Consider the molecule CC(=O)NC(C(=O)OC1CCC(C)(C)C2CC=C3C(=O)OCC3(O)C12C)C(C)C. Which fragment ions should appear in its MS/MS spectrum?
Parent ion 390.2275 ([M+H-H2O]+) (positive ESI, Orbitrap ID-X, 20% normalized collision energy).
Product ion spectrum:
114.0914 180 C6H12NO+
131.0856 409 C10H11+
133.0285 379 C8H5O2+
160.0970 216 C7H14NO3+
161.0597 152 C10H9O2+
187.1484 141 C14H19+
213.1278 175 C15H17O+
231.1383 999 C15H19O2+
